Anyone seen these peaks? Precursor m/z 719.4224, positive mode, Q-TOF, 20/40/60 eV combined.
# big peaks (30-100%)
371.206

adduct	[2M+Na]+
neutral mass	348.2161
formula	C18H28N4O3
